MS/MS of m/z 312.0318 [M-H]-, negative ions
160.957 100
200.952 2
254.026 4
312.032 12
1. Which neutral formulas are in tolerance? C13H13Cl2N3O2 (+1.9 ppm), C11H18Cl2NO3P (-3.4 ppm), C8H15N3O6S2 (-3.7 ppm), C11H9ClFN5O3 (+4.1 ppm), C9H11ClF3N5S (+4.8 ppm); 32 CHNOPSFCl formulas within 5 ppm
2. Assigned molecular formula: C13H13Cl2N3O2
3. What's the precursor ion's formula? C13H12Cl2N3O2-
4. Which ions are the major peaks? 254.026 C11H10Cl2N3-; 160.957 C6H3Cl2O-
5. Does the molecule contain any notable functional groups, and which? amide, benzene ring, pyrazole, aryl chloride
6. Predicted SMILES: Cc1cc(NC(=O)COc2ccc(Cl)cc2Cl)n(C)n1
7. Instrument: Orbitrap ID-X
8. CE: NCE 20%
